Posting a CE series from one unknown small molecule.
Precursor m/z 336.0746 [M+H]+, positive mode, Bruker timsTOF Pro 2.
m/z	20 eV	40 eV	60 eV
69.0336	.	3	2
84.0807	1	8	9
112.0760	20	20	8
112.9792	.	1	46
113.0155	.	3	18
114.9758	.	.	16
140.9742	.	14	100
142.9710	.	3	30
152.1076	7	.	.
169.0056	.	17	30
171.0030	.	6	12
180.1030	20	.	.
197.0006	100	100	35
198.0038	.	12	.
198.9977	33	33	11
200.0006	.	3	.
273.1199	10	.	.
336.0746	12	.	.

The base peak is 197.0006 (C9H6ClO3+) when the collision energy is low and 140.9742 (C6H2ClO2+) when it is high.
FRAGMENTS: 197.0006 C9H6ClO3+; 169.0056 C8H6ClO2+; 140.9742 C6H2ClO2+; 113.0155 C6H6Cl+; 112.9792 C5H2ClO+
FORMULA: C15H14ClN3O4
SMILES: O=C(c1cc(Cl)c2c(c1)OCCO2)N1CCCC1c1ncon1
